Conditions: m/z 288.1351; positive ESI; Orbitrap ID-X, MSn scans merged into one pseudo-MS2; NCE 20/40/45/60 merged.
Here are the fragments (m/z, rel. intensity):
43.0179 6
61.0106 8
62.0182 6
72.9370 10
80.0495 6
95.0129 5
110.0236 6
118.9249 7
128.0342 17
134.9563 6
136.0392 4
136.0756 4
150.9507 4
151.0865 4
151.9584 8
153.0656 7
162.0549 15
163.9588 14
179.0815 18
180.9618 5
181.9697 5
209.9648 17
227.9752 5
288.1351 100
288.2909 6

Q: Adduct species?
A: [M+H-H2O]+
Q: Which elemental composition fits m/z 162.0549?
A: C9H8NO2+
Q: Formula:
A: C15H19N3O4
Q: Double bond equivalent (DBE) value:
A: 8
Q: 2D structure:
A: O=C(c1cc(C)on1)N1CCN(CC(O)c2ccco2)CC1
